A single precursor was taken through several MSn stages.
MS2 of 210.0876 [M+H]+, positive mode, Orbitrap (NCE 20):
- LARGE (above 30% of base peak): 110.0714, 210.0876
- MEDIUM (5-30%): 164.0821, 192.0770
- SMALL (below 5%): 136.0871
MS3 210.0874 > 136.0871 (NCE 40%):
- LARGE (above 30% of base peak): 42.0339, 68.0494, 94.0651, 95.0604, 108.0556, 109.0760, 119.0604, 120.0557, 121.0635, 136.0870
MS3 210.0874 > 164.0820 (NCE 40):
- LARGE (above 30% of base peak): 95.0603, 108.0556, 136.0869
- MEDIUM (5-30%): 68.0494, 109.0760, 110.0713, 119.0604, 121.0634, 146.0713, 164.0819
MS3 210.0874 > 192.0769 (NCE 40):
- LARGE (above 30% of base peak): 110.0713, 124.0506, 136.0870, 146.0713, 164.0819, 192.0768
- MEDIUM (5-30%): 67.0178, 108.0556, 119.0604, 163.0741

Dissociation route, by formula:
C9H12N3O3+ -(C2H2O3)-> C7H10N3+
C9H12N3O3+ -(CH2O2)-> C8H10N3O+
C9H12N3O3+ -(H2O)-> C9H10N3O2+
Formula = C9H11N3O3
Smiles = Cn1ccc(N2CC(C(=O)O)CC2=O)n1
